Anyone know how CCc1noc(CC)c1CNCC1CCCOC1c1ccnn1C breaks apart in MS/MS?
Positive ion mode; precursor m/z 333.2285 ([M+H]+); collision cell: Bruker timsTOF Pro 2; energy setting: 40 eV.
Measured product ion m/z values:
high (above 30% of base peak): m/z 110.061 [C6H8NO+], 167.119 [C9H15N2O+]
mid (5-30%): m/z 82.066 [C5H8N+], 138.092 [C8H12NO+]
low (below 5%): m/z 95.061 [C5H7N2+], 149.108 [C9H13N2+], 179.118 [C10H15N2O+], 304.202 [C17H26N3O2+]
CCS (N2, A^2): 180.1
